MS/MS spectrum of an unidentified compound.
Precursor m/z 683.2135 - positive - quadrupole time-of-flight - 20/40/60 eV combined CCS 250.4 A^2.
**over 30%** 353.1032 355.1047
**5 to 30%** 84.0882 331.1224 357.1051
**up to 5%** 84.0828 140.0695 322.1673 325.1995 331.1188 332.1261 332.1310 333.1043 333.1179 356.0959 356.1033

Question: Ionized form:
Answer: [2M+Na]+
Question: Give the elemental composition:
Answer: C18H19ClN2O2
Question: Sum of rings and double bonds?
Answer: 10
Question: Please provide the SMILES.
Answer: O=C(Nc1ccccc1Oc1ccccc1Cl)C1CCCNC1
